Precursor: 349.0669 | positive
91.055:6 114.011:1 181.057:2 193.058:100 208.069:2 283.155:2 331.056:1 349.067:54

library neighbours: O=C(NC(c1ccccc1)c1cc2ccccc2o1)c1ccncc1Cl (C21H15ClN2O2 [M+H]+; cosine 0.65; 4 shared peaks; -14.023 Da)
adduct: [M+H]+
formula: C16H11ClF2N4O
smiles: O=C(NCc1ccn(-c2c(F)cccc2F)n1)c1ccncc1Cl
instrument: Bruker timsTOF Pro 2
collision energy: 20 eV
ccs: 175.6
